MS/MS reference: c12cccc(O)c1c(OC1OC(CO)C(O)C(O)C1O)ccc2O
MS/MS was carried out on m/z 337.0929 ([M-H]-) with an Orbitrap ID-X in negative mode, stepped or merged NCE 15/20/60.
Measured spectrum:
1) 131.0501:0.11 C9H7O-
2) 147.0452:0.03 C9H7O2-
3) 174.0321:0.25 C10H6O3-
4) 175.0399:1.00 C10H7O3-
5) 337.0919:0.03 C16H17O8-
